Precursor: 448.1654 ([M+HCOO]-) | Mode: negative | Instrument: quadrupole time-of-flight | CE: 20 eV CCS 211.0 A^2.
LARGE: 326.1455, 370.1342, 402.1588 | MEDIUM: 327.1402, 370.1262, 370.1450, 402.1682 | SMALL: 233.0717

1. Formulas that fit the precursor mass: C21H26ClN3O3 (+2.3 ppm), C15H26F4N3O3P (+6.0 ppm), C9H23F6N9S (-7.3 ppm), C26H26ClNO (-7.7 ppm); 111 CHNOPSFCl formulas within 10 ppm
2. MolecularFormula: C21H26ClN3O3
3. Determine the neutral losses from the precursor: CH2O2 (formic acid from the adduct) to 402.1588
4. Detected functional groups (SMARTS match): ester; amide; methoxy; benzene ring; pyrazole; aryl chloride
5. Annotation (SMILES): COC(=O)C1(NC(=O)Cc2c(C)nn(-c3ccc(Cl)cc3)c2C)CCCCC1
